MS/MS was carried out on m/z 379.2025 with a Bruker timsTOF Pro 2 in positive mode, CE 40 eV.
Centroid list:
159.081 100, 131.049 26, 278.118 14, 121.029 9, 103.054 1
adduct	[M+H]+
formula	C23H26N2O3
groups	amide; benzene ring
smiles	C1CC(c2ccc(C(=O)Nc3ccc(C(=O)NC4CCOCC4)cc3)cc2)C1
